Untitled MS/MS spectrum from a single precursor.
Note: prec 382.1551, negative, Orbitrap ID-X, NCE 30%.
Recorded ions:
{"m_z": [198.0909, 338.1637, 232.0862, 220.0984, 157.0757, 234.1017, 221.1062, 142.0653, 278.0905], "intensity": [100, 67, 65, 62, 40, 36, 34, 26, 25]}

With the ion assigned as [M-H]-, the free molecule has mass 382.1551 + 1.0073 = 383.1624.
Only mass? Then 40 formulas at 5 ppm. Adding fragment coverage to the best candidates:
C19H22ClN7 -0.4 ppm, 85%
C14H19F2N9O2 -1.6 ppm, 100%
C24H21N3O2 -2.6 ppm, 100%
Coverage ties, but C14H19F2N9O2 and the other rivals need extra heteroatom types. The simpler C24H21N3O2 is right (-2.6 ppm; RDBE 16).
Assigned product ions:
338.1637 C23H20N3-, loss of CO2
234.1017 C15H12N3-, loss of C9H8O2
232.0862 C15H10N3-, loss of C9H10O2
198.0909 C13H12NO-, loss of C11H8N2O
157.0757 C10H9N2-, loss of C14H11NO2
142.0653 C10H8N-, loss of C14H12N2O2
Proposed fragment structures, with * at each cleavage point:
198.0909 *c1cccn(Cc2ccccc2C)c1=O
157.0757 *Nc1cc(C)nc2ccccc12
142.0653 *c1cc(C)nc2ccccc12
Our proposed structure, O=C(Nc1cc(C)nc2ccccc12)c1cccn(Cc2ccccc2C)c1=O, matches the formula C24H21N3O2.
